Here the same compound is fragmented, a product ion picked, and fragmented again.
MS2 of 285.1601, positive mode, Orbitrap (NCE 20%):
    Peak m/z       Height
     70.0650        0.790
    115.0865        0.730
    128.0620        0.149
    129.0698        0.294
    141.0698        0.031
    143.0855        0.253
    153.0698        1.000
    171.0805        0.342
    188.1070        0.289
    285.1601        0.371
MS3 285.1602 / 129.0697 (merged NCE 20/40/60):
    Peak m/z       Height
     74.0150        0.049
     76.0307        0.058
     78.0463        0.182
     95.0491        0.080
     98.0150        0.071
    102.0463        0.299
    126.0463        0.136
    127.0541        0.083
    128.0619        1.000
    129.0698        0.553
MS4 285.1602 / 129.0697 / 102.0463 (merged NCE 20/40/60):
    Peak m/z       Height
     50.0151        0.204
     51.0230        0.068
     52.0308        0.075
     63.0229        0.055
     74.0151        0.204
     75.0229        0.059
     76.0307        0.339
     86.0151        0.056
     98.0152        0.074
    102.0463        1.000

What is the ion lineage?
C17H21N2O2+, minus C7H12N2O2 gives C10H9+, minus C2H3 gives C8H6+
Q: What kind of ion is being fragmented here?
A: [M+H]+
Q: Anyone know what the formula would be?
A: C17H20N2O2
Q: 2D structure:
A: c1cccc2c1C(NC(=O)C1CCCN1)C(OCC#C)C2
